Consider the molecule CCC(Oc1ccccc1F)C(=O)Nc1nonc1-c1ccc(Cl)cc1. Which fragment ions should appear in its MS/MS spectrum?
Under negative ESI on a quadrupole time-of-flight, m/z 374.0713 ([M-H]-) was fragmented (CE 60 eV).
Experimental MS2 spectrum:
# over 30%
111.0254 [C6H4FO-]
# 5 to 30%
91.0189 [C6H3O-]
# up to 5%
65.0028 [C4HO-], 135.0364
Ion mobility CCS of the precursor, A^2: 181.7
